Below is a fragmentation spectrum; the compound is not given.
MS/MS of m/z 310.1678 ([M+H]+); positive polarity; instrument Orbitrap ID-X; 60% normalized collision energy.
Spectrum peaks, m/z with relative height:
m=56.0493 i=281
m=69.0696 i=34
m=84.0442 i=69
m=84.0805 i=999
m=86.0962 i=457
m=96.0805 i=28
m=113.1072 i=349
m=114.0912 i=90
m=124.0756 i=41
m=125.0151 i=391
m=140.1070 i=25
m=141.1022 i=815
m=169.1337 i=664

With [M+H]+ as the ion type, we get M = 310.1678 - 1.0073 = 309.1605.
Formula: C16H24ClN3O, -0.9 ppm, RDBE 6 (one of 9 candidates at 5 ppm).
Going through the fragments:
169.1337 C9H17N2O+, loss of C7H8ClN
141.1022 C7H13N2O+, loss of C9H12ClN
125.0151 C7H6Cl+, loss of C9H19N3O; chlorobenzyl
113.1072 C6H13N2+, loss of C10H12ClNO
86.0962 C5H12N+, loss of C11H13ClN2O
84.0805 C5H10N+, loss of C11H15ClN2O; tetrahydropyridinium (piperidine type)
56.0493 C3H6N+, loss of C13H19ClN2O
Here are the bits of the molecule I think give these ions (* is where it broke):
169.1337 *CCC(N)C(=O)N1CCCCC1
141.1022 *C(N)C(=O)N1CCCCC1
125.0151 *Cc1ccc(Cl)cc1
86.0962 *N1CCCCC1
All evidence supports C16H24ClN3O with the connectivity N1(C(=O)C(N)CCNCc2ccc(Cl)cc2)CCCCC1.
The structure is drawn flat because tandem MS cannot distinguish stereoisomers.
